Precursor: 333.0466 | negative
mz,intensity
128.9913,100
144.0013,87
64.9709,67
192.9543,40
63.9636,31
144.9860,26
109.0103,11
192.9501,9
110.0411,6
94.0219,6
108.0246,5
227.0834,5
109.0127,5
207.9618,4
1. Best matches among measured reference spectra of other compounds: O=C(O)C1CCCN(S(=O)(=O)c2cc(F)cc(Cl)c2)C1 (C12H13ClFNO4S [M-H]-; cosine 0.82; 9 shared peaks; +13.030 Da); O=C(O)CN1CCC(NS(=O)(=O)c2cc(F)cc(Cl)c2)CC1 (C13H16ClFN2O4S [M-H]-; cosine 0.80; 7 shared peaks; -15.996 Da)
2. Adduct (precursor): [M-H]-
3. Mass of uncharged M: 334.0554
4. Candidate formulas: C13H16ClFN2O3S (-4.6 ppm), C10H20Cl2N2O4S (+5.4 ppm), C14H14N4O2S2 (-5.8 ppm), C14H16F2O3S2 (+8.9 ppm); 107 CHNOPSFCl formulas within 10 ppm
5. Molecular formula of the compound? C13H16ClFN2O3S
6. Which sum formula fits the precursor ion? C13H15ClFN2O3S-
7. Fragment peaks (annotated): 192.9543 C6H3ClFO2S-, 128.9913 C6H3ClF-, 94.0219 C6H3F-, 64.9709 HO2S-, 63.9636 O2S-
8. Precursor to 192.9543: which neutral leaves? C7H12N2O
9. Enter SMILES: CC(=O)N1CCC(CNS(=O)(=O)c2cc(F)cc(Cl)c2)C1
10. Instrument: Bruker timsTOF Pro 2
11. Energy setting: 60 eV
12. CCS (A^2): 175.1
